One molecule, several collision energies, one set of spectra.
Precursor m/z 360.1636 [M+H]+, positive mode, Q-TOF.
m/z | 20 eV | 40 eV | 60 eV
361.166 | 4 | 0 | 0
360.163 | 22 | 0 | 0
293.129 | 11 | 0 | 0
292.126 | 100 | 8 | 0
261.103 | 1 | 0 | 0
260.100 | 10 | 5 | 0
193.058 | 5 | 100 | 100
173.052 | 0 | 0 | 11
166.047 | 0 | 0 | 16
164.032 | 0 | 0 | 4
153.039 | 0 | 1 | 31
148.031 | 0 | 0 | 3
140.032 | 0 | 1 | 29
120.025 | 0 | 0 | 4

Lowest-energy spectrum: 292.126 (C15H16F2N3O+) on top. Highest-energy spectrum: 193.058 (C10H7F2N2+) on top.
{"formula": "C18H19F2N5O", "smiles": "C1(OC)CC(c2ncc[nH]2)N(Cc2ccn(-c3c(F)cccc3F)n2)C1"}
